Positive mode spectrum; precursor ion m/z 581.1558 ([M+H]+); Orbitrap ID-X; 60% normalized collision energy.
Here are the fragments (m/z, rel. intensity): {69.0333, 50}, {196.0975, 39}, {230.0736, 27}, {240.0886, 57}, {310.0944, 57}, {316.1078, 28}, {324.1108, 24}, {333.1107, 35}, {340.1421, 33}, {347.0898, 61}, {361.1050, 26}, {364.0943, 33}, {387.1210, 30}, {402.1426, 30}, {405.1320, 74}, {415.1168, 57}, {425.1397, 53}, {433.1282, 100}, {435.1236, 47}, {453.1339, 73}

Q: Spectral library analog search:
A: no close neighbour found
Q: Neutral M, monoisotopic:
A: 580.1483
Q: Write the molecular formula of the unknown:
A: C23H26FN6O9P
Q: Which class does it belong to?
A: Benzene and substituted derivatives / Aniline and substituted anilines
Q: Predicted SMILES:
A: C1(=O)N(COP(=O)(O)O)c2nc(Nc3nc(Nc4cc(OC)c(OC)c(OC)c4)ncc3F)ccc2OC1(C)C
Q: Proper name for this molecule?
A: Fostamatinib
